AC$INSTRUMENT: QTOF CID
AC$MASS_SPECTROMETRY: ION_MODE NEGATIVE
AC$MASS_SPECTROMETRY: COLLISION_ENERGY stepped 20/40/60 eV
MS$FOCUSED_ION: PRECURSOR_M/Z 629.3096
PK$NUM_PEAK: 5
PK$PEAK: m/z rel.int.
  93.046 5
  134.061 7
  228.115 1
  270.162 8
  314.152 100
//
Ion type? [2M-H]-. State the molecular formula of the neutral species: C17H21N3O3. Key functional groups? carboxylic acid, amide, benzene ring, pyrazole. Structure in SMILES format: Cc1cc(C(=O)O)cc(C(=O)NC(C)c2cnn(C(C)C)c2)c1.
